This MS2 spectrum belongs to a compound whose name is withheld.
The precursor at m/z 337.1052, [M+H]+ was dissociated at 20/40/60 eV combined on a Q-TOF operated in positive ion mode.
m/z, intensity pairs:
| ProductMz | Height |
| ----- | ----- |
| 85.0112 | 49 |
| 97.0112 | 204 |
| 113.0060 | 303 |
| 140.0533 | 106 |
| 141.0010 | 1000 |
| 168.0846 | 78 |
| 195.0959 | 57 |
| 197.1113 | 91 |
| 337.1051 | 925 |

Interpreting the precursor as [M+H]+ gives M = 337.1052 - 1.0073, i.e. 336.0979 Da.
93 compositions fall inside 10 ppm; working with C16H20N2O2S2 (+3.9 ppm; RDBE 8).
Sub-formulas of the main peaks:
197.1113 C10H17N2S+, loss of C6H4O2S
141.0010 C6H5O2S+, loss of C10H16N2S
140.0533 C7H10NS+, loss of C9H11NO2S
113.0060 C5H5OS+, loss of C11H16N2OS
97.0112 C5H5S+, loss of C11H16N2O2S
Substructures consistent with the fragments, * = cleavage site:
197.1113 *N1CCCC(c2nc(C)c(C)s2)C1
141.0010 *Cc1ccc(C(=O)O)s1
113.0060 *C(=O)c1ccc(*)s1
97.0112 *Cc1ccc(*)s1
In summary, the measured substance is Cc1nc(C2CCCN(Cc3ccc(C(=O)O)s3)C2)sc1C, of composition C16H20N2O2S2.
